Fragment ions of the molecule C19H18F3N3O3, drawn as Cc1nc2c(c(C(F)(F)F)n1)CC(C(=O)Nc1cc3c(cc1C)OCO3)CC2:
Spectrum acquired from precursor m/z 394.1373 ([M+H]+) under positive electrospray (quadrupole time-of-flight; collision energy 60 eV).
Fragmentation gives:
77.0391;0.056 [C6H5+], 79.0544;0.028 [C6H7+], 94.0657;0.123 [C6H8N+], 104.0502;0.081, 118.0659;0.083,
122.0606;0.097, 127.0362;0.114, 134.0411;0.104, 143.0613;0.065, 145.0767;0.075,
146.0845;0.101, 150.0560;0.100, 154.0470;0.218, 163.0668;0.042 [C9H8FN2+], 174.0534;0.206 [C8H7F3N+],
175.0625;0.037 [C10H9NO2+], 195.0742;0.272, 200.0564;0.257 [C9H7F3N2+], 213.0645;0.372 [C10H8F3N2+], 215.0800;1.000 [C10H10F3N2+]
